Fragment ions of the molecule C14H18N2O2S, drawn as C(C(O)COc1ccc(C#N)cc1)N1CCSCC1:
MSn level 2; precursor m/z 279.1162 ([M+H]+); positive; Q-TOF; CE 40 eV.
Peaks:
86.007 8 C3H4NS+
87.027 7 C4H7S+
88.023 50 C3H6NS+
88.077 6 C4H10NO+
96.082 9 C6H10N+
102.035 27 C7H4N+
103.055 6 C8H7+
104.051 17 C7H6N+
114.038 62 C5H8NS+
116.054 100 C5H10NS+
130.066 14 C9H8N+
132.045 24 C8H6NO+
142.069 43 C7H12NS+
144.085 7 C7H14NS+
158.061 7 C10H8NO+
205.098 10 C11H13N2O2+
